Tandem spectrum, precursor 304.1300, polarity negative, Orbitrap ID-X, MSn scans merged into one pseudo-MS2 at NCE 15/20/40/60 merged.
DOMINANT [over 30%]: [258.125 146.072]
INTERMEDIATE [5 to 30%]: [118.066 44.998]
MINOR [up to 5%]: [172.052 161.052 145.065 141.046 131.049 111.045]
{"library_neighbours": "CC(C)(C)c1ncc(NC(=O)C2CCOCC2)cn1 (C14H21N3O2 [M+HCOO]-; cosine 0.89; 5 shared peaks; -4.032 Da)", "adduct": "[M+HCOO]-", "formula": "C14H17N3O2", "fragments": "258.125 C14H16N3O2-, 172.052 C9H6N3O-, 146.072 C8H8N3-", "smiles": "Cc1[nH]nc2cc(NC(=O)C3CCOCC3)ccc12"}
